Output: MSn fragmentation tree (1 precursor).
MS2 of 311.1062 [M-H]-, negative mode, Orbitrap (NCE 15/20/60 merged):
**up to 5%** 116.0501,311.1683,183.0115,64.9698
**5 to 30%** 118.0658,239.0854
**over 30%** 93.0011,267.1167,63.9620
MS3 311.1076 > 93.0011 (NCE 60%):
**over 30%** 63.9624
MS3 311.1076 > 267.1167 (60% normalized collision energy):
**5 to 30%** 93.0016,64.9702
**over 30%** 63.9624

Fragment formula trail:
C14H19N2O4S- -(C12H14N2O2)-> C2H5O2S-
C14H19N2O4S- -(CO2)-> C13H19N2O2S-
FORMULA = C14H20N2O4S
SMILES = CCS(=O)(=O)N1CCN(C(C(=O)O)c2ccccc2)CC1
